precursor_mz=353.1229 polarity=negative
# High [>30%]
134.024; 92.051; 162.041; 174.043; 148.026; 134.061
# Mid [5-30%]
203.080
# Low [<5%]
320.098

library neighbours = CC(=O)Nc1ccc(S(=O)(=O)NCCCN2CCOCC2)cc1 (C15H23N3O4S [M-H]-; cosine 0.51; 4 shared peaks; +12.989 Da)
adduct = [M-H]-
formula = C16H17F3N4O2
fragments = 174.043 C9H6N2O2-; 162.041 C6H5F3N2-; 134.024 C7H4NO2-
smiles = n1(C)cc(C(F)(F)F)nc1C1CCCN(C(=O)c2cc[nH]c(=O)c2)C1
name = 4-{3-[1-methyl-4-(trifluoromethyl)-1H-imidazol-2-yl]piperidine-1-carbonyl}-1,2-dihydropyridin-2-one
instrument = Bruker timsTOF Pro 2
collision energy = 60 eV
ccs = 198.7
